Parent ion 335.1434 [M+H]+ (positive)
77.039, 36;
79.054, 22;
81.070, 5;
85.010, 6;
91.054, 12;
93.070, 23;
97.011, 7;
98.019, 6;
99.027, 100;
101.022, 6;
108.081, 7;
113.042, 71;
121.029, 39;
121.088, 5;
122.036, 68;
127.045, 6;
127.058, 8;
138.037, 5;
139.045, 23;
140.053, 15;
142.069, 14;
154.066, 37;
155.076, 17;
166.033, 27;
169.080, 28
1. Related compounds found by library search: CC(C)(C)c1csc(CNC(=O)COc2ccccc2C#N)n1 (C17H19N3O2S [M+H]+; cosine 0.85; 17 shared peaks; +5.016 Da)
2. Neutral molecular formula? C17H22N2O3S
3. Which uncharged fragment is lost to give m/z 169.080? C9H10O3
4. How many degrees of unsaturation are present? 8
5. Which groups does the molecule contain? amide, methoxy, benzene ring, thiazole
6. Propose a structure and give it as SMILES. COc1ccccc1OCC(=O)NCc1nc(C(C)(C)C)cs1
7. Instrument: Bruker timsTOF Pro 2
8. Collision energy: 60 eV
9. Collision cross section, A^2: 180.3
